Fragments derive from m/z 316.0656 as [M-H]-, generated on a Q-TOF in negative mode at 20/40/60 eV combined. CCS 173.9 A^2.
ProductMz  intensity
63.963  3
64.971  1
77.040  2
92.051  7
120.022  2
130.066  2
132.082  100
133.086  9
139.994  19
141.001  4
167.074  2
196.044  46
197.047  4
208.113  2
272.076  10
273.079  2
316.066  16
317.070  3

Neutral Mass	317.0722
Formula	C16H15NO4S
Fragments	196.044 C9H10NO2S-; 139.994 C6H4O2S-; 132.082 C9H10N-
Groups	carboxylic acid, aniline nitrogen, sulfonamide, benzene ring
Smiles	C=CCN(c1ccccc1)S(=O)(=O)c1cccc(C(=O)O)c1
